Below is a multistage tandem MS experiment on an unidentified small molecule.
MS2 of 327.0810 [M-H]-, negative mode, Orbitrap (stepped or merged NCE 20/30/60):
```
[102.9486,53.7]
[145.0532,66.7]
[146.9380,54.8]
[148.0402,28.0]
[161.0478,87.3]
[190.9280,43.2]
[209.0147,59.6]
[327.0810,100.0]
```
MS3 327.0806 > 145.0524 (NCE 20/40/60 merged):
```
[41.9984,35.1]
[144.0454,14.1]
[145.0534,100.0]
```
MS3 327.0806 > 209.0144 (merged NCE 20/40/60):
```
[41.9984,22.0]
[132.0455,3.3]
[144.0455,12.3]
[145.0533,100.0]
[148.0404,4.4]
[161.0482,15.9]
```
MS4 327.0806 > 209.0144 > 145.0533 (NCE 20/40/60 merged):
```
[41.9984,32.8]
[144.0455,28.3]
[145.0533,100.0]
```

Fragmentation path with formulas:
C17H15N2O3S- -(C8H8NO2S)-> C9H7NO-
C17H15N2O3S- -(C8H8N)-> C9H7NO3S- -(O2S)-> C9H7NO-
Question: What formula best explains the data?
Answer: C17H16N2O3S
Question: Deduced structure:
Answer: O=C1CCc2cc(S(=O)(=O)N3CCc4ccccc43)ccc2N1
Question: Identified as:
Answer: 6-(2,3-dihydro-1H-indol-1-ylsulfonyl)-3,4-dihydroquinolin-2(1H)-one
